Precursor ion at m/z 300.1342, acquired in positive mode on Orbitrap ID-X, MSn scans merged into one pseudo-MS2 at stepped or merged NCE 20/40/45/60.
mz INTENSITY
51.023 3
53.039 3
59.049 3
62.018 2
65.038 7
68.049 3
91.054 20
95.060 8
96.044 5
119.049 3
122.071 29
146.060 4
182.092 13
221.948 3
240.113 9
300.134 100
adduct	[M+H]+
formula	C16H17N3O3
fragments	240.113 C14H14N3O+; 182.092 C8H12N3O2+; 122.071 C6H8N3+; 119.049 C8H7O+; 91.054 C7H7+; 65.038 C5H5+; 51.023 C4H3+
smiles	COC(=O)C1CCn2c(nnc2C2Cc3ccccc3O2)C1
